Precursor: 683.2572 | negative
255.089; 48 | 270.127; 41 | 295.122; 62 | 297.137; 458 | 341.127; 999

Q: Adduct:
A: [2M-H]-
Q: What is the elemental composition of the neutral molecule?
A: C17H18N4O4
Q: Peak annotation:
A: 297.137 C16H17N4O2-; 295.122 C16H15N4O2-; 270.127 C15H16N3O2-; 255.089 C13H11N4O2-
Q: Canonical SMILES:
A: c1c(C(=O)Nc2cnn(C(C)(C)C(=O)O)c2)ccc2c1CCC(=O)N2
Q: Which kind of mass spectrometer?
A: Bruker timsTOF Pro 2
Q: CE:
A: stepped 20/40/60 eV
Q: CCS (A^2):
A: 252.6
